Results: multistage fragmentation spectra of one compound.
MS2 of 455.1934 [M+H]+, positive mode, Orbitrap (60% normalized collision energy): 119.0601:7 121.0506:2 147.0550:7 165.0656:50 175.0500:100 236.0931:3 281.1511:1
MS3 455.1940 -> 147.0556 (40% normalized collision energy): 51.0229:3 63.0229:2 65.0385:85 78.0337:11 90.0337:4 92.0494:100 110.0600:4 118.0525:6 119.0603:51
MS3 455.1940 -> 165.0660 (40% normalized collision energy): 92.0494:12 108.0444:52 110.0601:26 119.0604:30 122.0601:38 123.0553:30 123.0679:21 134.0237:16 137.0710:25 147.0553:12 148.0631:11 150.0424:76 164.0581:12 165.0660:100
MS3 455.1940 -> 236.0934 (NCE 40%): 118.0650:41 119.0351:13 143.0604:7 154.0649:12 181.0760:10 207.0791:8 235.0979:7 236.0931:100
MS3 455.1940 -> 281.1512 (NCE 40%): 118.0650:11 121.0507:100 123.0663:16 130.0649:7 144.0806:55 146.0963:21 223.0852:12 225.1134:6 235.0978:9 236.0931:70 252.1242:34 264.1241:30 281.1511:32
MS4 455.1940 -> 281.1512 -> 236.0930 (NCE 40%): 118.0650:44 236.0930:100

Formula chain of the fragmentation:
C24H23N8O2+ -(C16H16N6O)-> C8H7N2O+
C24H23N8O2+ -(C11H13N3O2)-> C13H10N5+
C24H23N8O2+ -(C9H6N2O2)-> C15H17N6+ -(C2H7N)-> C13H10N5+
Q: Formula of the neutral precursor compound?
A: C24H22N8O2
Q: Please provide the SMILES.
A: Cn1c(=O)[nH]c2ccc(C(=O)NCCC3CN(c4ncnc5[nH]ncc45)c4ccccc43)cc21
